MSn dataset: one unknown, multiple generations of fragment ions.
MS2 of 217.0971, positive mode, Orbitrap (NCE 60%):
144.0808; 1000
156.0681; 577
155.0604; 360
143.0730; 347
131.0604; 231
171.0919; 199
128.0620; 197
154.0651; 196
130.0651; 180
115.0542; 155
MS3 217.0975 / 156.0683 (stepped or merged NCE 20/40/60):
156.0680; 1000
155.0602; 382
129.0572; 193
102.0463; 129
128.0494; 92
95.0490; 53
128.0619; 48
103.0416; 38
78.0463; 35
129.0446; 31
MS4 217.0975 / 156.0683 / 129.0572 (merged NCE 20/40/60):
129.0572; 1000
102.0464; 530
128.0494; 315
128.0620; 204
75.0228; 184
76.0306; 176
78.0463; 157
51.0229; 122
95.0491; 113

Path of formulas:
C12H13N2O2+, minus C2H5O2 gives C10H8N2+, minus CHN gives C9H7N+
- Which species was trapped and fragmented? [M+H]+
- Provide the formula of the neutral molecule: C12H12N2O2
- Enter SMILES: Cn1nc(C2CC2C(=O)O)c2ccccc21
